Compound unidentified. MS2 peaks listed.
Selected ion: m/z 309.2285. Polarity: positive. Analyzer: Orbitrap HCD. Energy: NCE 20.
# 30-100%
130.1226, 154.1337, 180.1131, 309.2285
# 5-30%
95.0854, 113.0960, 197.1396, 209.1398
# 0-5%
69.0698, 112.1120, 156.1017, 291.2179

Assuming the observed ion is [M+H]+, M is 309.2285 - 1.0073 = 308.2212 Da.
At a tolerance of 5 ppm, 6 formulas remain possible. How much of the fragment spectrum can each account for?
C16H28N4O2 0.0 ppm, 100%
C9H28N10S -2.2 ppm, 45%
C9H25FN10O +5.0 ppm, 65%
Anyone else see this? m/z 156.1017 fits C8H14NO2+ from C16H28N4O2 but nothing from C9H25FN10O.
Formula C16H28N4O2 matches the most product ion signal (0.0 ppm, 5 rings plus double bonds).
Which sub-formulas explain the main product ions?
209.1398 C10H17N4O+, loss of C6H12O
197.1396 C9H17N4O+, loss of C7H12O
180.1131 C9H14N3O+, loss of C7H15NO
156.1017 C8H14NO2+, loss of C8H15N3
154.1337 C8H16N3+, loss of C8H13NO2
130.1226 C7H16NO+, loss of C9H13N3O
113.0960 C7H13O+, loss of C9H16N4O
95.0854 C7H11+, loss of C9H18N4O2
Substructure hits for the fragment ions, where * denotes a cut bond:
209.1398 *CNC(=O)Nc1cnn(CCCC)c1C
197.1396 *NC(=O)Nc1cnn(CCCC)c1C
180.1131 *C(=O)Nc1cnn(CCCC)c1C
156.1017 *C(=O)NCC1CCOC(C)C1
The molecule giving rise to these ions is c1(NC(=O)NCC2CCOC(C)C2)cnn(CCCC)c1C (C16H28N4O2).
